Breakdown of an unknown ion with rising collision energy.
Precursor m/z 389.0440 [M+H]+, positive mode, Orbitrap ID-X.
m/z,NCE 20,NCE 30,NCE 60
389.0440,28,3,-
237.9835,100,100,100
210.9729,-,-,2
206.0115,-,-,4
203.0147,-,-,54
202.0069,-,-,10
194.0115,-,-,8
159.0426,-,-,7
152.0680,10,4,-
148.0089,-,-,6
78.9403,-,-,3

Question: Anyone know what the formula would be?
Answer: C15H12ClF3N4OS
Question: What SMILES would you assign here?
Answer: O=C(Nc1cnc(-c2ccc(Cl)s2)nc1)N1CC2CC2(C(F)(F)F)C1
